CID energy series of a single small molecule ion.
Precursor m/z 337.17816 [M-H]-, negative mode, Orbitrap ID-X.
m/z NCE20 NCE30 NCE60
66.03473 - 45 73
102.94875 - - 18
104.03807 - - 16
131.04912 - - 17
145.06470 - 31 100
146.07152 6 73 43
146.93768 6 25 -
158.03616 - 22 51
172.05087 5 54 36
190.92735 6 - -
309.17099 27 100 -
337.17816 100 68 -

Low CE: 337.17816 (C18H21N6O-) most intense. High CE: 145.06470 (C8H7N3-) most intense.
Identify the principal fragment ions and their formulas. 172.05087 C9H6N3O-, 146.07152 C8H8N3-, 145.06470 C8H7N3-, 104.03807 C6H4N2-, 66.03473 C4H4N-
Formula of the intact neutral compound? C18H22N6O
Translate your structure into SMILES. N#Cc1ccnc(OCC2CCCN(Cc3nnc4n3CCC4)C2)c1
